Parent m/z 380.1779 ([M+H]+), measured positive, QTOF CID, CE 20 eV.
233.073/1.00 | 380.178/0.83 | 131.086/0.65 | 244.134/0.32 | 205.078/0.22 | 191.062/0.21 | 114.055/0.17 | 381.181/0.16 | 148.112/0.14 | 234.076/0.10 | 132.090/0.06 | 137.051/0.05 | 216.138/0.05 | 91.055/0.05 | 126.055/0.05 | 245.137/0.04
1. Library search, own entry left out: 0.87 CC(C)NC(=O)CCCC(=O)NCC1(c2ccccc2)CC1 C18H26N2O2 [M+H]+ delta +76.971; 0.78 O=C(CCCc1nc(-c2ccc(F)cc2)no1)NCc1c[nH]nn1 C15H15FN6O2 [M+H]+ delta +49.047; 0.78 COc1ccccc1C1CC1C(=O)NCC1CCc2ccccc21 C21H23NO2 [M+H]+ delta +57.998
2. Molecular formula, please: C22H22FN3O2
3. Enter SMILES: c1cc(F)ccc1-c1noc(CCCC(=O)N2CCC2Cc2ccccc2)n1
